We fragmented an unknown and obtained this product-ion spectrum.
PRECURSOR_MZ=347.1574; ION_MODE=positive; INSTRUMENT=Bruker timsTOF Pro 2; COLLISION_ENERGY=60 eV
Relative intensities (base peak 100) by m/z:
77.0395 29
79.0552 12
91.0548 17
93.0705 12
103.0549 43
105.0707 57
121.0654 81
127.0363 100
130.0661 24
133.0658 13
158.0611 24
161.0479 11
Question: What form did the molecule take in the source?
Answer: [M+H]+
Question: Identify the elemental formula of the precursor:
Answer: C19H21F2N2O2+
Question: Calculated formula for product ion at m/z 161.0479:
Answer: C9H7NO2+
Question: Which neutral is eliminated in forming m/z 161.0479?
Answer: C10H14F2N
Question: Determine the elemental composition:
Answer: C19H20F2N2O2
Question: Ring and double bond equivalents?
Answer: 10
Question: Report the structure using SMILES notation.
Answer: CC(Cc1c(F)cccc1F)NC(=O)N1CCc2ccc(O)cc2C1
